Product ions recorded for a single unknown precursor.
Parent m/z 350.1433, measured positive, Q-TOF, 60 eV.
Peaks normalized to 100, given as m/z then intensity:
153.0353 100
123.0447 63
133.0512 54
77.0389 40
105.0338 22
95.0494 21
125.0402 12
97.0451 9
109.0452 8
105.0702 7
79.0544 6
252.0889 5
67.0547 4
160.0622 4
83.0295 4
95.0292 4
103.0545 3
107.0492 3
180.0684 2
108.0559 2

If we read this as [M+H]+, the neutral should be 350.1433 - 1.0073 = 349.1360 Da.
Formula: C16H17F2N5O2, +2.8 ppm, RDBE 10 (one of 63 candidates at 10 ppm).
Observed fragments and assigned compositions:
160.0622 C7H6N5+, loss of C9H12F2O2
153.0353 C8H6FO2+, loss of C8H12FN5
133.0512 C6H5N4+, loss of C10H13F2NO2
125.0402 C7H6FO+, loss of C9H12FN5O
105.0702 C8H9+, loss of C8H9F2N5O2
105.0338 C7H5O+, loss of C9H13F2N5O
77.0389 C6H5+, loss of C10H13F2N5O2; phenyl
Which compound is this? N-{[2-(difluoromethoxy)-3-ethoxyphenyl]methyl}-1-methyl-1H-pyrazolo[3,4-d]pyrimidin-4-amine, C16H17F2N5O2, SMILES CCOc1cccc(CNc2ncnc3c2cnn3C)c1OC(F)F.
